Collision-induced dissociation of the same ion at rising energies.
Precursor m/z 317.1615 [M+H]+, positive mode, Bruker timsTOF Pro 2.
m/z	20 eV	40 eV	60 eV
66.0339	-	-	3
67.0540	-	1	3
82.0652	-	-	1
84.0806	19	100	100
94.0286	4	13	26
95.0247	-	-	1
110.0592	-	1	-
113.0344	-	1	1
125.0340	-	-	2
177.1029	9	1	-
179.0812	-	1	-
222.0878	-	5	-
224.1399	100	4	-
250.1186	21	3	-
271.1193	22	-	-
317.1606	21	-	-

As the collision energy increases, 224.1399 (C11H18N3O2+) gives way to 84.0806 (C5H10N+) as the dominant ion.
Q: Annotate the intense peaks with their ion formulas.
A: 271.1193 C14H15N4O2+, 250.1186 C12H16N3O3+, 224.1399 C11H18N3O2+, 94.0286 C5H4NO+, 84.0806 C5H10N+
Q: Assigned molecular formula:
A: C16H20N4O3
Q: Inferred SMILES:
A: O=C(c1ccc[nH]1)N1CCCC(n2cc(C(=O)OCC)cn2)C1
